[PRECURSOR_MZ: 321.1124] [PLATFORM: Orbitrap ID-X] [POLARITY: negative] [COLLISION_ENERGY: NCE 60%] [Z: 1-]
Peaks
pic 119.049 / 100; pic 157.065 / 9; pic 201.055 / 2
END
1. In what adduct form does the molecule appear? [M-H]-
2. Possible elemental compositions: C10H16F2N6O4 (-1.3 ppm), C20H18O4 (-2.6 ppm), C10H20Cl2N8 (+2.7 ppm), C13H23O7P (+4.8 ppm); 30 CHNOPSFCl formulas within 5 ppm
3. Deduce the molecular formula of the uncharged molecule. C20H18O4
4. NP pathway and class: Shikimates and Phenylpropanoids > Flavonoids
5. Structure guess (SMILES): CC1(C)C=Cc2c(ccc(C(=O)C=Cc3ccc(O)cc3)c2O)O1
6. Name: Isobavachromene
7. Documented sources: Dorstenia poinsettifolia, Dorstenia barteri, Dorstenia mannii, Ulex parviflorus, among others
